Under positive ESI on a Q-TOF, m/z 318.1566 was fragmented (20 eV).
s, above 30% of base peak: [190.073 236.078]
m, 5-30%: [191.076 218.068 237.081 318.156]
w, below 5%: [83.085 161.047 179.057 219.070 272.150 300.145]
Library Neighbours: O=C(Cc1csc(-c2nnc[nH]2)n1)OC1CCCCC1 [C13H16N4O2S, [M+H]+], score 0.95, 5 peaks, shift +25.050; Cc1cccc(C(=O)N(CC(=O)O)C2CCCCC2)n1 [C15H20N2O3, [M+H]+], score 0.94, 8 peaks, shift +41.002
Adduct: [M+H]+
Neutral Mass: 317.1488
Candidate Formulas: C15H19N5O3 (+1.7 ppm), C15H27NO2S2 (+3.2 ppm), C9H21F2N5O5 (-5.5 ppm), C15H22ClF2N3 (+7.2 ppm), C13H18F3N5O (+9.4 ppm); 31 CHNOPSFCl formulas within 10 ppm
Formula: C15H19N5O3
Rdbe: 9
Smiles: c1cc(C(=O)N(CC(=O)O)C2CCCCC2)c2nnn(C)c2n1
